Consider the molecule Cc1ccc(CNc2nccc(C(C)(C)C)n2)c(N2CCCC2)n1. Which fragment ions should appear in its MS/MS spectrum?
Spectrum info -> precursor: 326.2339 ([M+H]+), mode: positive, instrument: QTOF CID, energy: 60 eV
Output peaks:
m/z (Th),norm. int.,ion
175.123,25,C11H15N2+
173.108,8,C11H13N2+
160.100,11,C10H12N2+
159.093,9,C10H11N2+
145.077,10,C9H9N2+
106.066,100,C7H8N+
79.055,36,
77.039,36,C6H5+
